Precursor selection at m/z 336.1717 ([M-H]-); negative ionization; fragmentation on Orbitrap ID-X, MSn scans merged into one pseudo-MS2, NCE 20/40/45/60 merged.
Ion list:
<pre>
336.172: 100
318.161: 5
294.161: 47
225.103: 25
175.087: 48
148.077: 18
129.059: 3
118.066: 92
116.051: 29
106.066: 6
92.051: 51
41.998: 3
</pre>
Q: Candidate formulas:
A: C20H23N3O2 (-0.1 ppm), C10H21F2N9O2 (+1.0 ppm), C17H27ClF3N (+1.7 ppm), C14H29Cl2N5 (-3.0 ppm); 14 CHNOPSFCl formulas within 5 ppm
Q: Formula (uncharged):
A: C20H23N3O2
Q: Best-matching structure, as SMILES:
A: CC(=O)Nc1cc(C(=O)N2CCN(c3ccccc3)CC2)ccc1C
